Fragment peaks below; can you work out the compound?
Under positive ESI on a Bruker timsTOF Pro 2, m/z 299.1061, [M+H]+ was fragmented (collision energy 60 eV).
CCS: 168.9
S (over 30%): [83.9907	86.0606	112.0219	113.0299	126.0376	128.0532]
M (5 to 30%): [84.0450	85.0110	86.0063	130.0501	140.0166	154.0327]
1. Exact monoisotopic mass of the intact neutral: 298.0987
2. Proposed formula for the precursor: C13H19N2O4S+
3. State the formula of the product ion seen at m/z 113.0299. C5H7NS+
4. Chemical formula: C13H18N2O4S
5. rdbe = 6
6. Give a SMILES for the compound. CC(C)c1ncc(C(=O)N2CCOCC2CC(=O)O)s1
